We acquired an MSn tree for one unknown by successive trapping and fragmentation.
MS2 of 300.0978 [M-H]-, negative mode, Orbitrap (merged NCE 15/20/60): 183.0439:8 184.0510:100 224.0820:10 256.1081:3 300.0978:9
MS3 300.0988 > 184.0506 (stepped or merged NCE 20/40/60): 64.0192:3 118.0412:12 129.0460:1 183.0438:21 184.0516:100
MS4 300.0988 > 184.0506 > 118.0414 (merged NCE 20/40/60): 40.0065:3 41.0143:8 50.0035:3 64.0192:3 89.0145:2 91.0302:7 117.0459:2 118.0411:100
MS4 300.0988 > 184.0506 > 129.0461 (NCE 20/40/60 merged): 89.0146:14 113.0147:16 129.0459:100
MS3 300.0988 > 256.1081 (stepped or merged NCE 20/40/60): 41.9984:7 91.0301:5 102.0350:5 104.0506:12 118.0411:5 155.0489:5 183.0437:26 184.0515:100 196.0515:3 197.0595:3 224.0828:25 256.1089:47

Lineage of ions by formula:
C15H14N3O4- -(C5H8O3)-> C10H6N3O- -(C2HNO)-> C8H5N2-
C15H14N3O4- -(CO2)-> C14H14N3O2-
Formula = C15H15N3O4
Smiles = COCCCn1c(C(=O)O)cc2c(=O)n3ccccc3nc21
